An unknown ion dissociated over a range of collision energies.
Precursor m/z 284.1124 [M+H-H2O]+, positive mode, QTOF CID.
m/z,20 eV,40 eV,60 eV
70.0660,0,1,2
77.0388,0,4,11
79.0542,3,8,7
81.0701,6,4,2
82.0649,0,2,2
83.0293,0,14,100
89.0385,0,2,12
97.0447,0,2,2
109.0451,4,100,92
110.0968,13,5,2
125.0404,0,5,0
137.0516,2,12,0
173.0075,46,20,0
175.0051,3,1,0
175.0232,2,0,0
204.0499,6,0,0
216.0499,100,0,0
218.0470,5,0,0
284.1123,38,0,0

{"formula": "C14H20FNO3S", "name": "2-fluoro-N-[(1-hydroxycyclopentyl)methyl]-N,5-dimethylbenzene-1-sulfonamide", "smiles": "Cc1ccc(F)c(S(=O)(=O)N(C)CC2(O)CCCC2)c1"}
